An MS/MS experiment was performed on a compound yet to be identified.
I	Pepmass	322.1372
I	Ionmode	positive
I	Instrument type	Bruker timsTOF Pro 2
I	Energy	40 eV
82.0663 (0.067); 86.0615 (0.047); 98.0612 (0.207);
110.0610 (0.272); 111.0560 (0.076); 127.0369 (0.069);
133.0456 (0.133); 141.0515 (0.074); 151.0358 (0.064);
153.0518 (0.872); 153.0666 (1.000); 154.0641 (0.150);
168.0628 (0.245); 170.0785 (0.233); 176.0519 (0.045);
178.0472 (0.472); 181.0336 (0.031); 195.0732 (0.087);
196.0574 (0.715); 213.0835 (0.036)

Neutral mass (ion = [M+H]+): 322.1372 - 1.0073 = 321.1299 Da.
Entry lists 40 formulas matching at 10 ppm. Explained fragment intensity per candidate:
C13H18F3N3O3 -0.3 ppm, 58%
C7H19F3N7O2P +2.9 ppm, 67%
C16H17F2N3O2 +3.2 ppm, 86%
C9H14F3N9O +8.0 ppm, 68%
The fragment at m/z 153.0666 argues against C9H14F3N9O, since only C16H17F2N3O2 gives a fit, namely C7H9N2O2+.
In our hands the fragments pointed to C16H17F2N3O2: +3.2 ppm, RDBE 9.
Main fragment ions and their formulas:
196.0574 C10H8F2NO+, loss of C6H10N2O
178.0472 C10H6F2N+, loss of C6H12N2O2
168.0628 C9H8F2N+, loss of C7H10N2O2
153.0666 C7H9N2O2+, loss of C9H9F2N
153.0518 C9H7F2+, loss of C7H11N3O2
These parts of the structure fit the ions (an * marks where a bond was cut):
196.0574 *C(=O)N1CCc2c(F)ccc(F)c2C1
168.0628 *N1CCc2c(F)ccc(F)c2C1
153.0666 *C(=O)NCc1c(C)noc1C
153.0518 *CCc1c(F)ccc(F)c1C*
ID: Cc1noc(C)c1CNC(=O)N1CCc2c(F)ccc(F)c2C1  FORMULA: C16H17F2N3O2
